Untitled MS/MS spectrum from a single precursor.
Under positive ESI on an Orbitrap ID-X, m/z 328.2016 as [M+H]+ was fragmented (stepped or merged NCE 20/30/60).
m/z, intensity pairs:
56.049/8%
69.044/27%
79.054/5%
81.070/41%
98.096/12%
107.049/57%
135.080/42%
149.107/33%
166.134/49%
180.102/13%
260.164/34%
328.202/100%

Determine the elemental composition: C19H25N3O2. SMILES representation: CCOc1ccc(CC(=O)NC2CCC(n3cccn3)CC2)cc1.
